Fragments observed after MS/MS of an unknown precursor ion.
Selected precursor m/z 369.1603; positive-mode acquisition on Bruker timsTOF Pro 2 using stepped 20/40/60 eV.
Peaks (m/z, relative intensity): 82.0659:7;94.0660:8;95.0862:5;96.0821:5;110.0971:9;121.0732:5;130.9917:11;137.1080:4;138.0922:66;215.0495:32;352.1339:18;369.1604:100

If [M+H]+ is correct, the neutral compound is 369.1603 - 1.0073 = 368.1530 Da.
The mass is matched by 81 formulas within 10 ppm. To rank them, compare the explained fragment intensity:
C13H25FN4O5S +0.1 ppm, 100%
C15H22FN6O2P +1.2 ppm, 100%
C16H24N4O4S +3.3 ppm, 100%
Rather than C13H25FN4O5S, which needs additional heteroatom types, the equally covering C16H24N4O4S is selected (+3.3 ppm, RDBE 7).
Fragment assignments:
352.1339 C16H22N3O4S+, loss of ammonia (H3N)
138.0922 C8H12NO+, loss of C8H13N3O3S
130.9917 C3H3N2O2S+, loss of C13H22N2O2
110.0971 C7H12N+, loss of C9H13N3O4S
96.0821 C6H10N+, loss of C10H15N3O4S
94.0660 C6H8N+, loss of C10H17N3O4S
82.0659 C5H8N+, loss of C11H17N3O4S
Note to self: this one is O=C1CCC(NS(=O)(=O)c2cnn(C3CCOCC3)c2)C2(CCC2)N1, C16H24N4O4S.
Isomers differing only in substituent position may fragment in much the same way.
